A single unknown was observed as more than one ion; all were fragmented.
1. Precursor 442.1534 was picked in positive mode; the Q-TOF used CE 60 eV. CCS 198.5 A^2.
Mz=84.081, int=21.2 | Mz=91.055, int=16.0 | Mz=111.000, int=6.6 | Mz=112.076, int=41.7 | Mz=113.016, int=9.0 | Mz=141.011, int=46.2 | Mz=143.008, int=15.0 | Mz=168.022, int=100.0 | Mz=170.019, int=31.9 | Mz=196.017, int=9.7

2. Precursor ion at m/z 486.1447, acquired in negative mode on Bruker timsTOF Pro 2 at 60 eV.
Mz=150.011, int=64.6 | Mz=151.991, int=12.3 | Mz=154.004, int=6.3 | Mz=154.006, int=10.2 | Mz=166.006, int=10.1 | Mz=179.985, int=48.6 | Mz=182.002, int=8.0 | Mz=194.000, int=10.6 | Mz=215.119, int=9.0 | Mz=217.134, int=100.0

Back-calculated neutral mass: 441.1461 from 442.1534 as [M+H]+; 441.1465 from 486.1447 as [M+HCOO]-.
formula: C23H24ClN3O4
fragments: from the [M+H]+ precursor, 168.022 C8H7ClNO+; 141.011 C7H6ClO+; 112.076 C6H10NO+; 91.055 C7H7+; 84.081 C5H10N+
smiles: c1cccc(CNC(=O)C2CCN(C(=O)CN3C(=O)COc4ccc(Cl)cc43)CC2)c1
